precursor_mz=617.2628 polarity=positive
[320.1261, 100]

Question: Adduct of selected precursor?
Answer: [2M+Na]+
Question: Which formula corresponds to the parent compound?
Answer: C18H19NO3
Question: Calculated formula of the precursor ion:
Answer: C36H38N2NaO6+
Question: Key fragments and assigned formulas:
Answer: 320.1261 C18H19NNaO3+
Question: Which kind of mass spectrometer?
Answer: Bruker timsTOF Pro 2
Question: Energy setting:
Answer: 40 eV
Question: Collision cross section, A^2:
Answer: 236.7
